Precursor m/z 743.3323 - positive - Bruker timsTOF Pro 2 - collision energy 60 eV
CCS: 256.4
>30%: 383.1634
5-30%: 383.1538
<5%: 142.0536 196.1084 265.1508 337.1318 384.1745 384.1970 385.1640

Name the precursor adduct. [2M+Na]+. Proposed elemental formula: C16H28N2O5S. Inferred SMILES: O=C(CN1CC(O)CC1CO)N(C1CCCC1)C1CCS(=O)(=O)C1. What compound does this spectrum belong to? N-cyclopentyl-N-(1,1-dioxo-1lambda6-thiolan-3-yl)-2-[4-hydroxy-2-(hydroxymethyl)pyrrolidin-1-yl]acetamide.
